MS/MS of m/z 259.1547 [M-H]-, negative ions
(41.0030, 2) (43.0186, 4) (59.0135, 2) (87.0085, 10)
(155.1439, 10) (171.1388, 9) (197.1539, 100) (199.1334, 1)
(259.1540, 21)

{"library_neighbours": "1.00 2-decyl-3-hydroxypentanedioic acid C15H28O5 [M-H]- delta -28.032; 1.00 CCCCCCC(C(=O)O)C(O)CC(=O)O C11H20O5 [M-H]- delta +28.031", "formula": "C13H24O5", "precursor_ion": "C13H23O5-", "fragments": "197.1539 C12H21O2-, 171.1388 C10H19O2-, 155.1439 C10H19O-, 87.0085 C3H3O3-, 43.0186 C2H3O-", "class": "Organic acids and derivatives > Hydroxy acids and derivatives > Medium-chain hydroxy acids and derivatives", "smiles": "C(=O)(O)CC(O)C(CCCCCCCC)C(=O)O", "instrument": "Orbitrap ID-X", "collision_energy": "20% (normalized)"}
